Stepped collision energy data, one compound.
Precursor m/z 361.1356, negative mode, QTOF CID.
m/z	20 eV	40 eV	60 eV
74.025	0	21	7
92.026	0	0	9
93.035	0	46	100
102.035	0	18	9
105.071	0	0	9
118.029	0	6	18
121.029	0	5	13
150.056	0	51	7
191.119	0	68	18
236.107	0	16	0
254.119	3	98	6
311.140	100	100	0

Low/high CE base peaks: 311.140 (C18H19N2O3-) / 93.035 (C6H5O-).
Which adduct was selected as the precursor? [M-H]-. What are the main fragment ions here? 311.140 C18H19N2O3-, 191.119 C11H15N2O-, 150.056 C8H8NO2-, 121.029 C7H5O2-, 118.029 C7H4NO-, 102.035 C7H4N-, 93.035 C6H5O-. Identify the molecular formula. C19H20F2N2O3. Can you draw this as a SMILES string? O=C(CNC(=O)c1ccccc1OC(F)F)NCc1ccc(CC)cc1.
